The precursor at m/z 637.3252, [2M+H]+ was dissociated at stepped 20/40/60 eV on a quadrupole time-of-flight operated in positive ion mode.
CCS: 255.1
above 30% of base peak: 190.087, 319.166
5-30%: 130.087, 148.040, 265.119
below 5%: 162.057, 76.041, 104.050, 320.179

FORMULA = C17H22N2O4
FRAGMENTS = 319.166 C17H23N2O4+, 265.119 C13H17N2O4+, 190.087 C11H12NO2+, 148.040 C8H6NO2+, 130.087 C6H12NO2+
GROUPS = amide, benzene ring
SMILES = CC(C)C(NC(=O)COCC1CC1)c1ccc2[nH]c(=O)oc2c1
